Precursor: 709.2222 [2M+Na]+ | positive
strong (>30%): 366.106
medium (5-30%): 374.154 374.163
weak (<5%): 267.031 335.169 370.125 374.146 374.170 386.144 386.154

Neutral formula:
C17H17N3O5
Which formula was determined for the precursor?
C34H34N6NaO10+
Major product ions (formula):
366.106 C17H17N3NaO5+
Which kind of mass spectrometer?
Bruker timsTOF Pro 2
Which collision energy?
40 eV
CCS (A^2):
261.8
